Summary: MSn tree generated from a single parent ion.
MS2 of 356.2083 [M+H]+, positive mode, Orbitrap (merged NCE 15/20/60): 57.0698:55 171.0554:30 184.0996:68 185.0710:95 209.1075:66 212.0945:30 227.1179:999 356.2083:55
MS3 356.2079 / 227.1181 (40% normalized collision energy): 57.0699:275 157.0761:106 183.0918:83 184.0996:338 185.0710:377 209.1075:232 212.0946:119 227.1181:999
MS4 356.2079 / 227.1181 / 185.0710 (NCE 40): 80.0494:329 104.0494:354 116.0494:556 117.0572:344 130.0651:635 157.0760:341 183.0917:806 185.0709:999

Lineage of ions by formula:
C19H26N5O2+, minus C5H11N3O gives C14H15N2O+, minus C3H6 gives C11H9N2O+
Question: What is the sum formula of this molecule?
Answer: C19H25N5O2
Question: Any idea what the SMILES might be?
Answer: CC(C)(C)c1nn(-c2ccccc2)cc1C(=O)NC1CCN(C(N)=O)C1
